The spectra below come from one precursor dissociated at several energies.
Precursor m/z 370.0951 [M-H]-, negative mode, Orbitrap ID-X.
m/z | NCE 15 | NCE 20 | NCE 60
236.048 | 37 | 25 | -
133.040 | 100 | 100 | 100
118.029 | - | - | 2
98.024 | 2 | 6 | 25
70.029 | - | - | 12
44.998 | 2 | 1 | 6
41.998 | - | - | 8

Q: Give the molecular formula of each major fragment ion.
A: 236.048 C12H11ClNO2-
Q: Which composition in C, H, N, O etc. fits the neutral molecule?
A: C19H18ClN3O3
Q: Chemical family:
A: Organoheterocyclic compounds > Benzisoxazoles
Q: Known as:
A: N-(1,2-BENZOXAZOL-3-YL)-N'-[2-(4-CHLOROPHENYL)ETHYL]BUTANEDIAMIDE
Q: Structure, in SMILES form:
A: O=C(CCC(=O)Nc1noc2ccccc12)NCCc1ccc(Cl)cc1
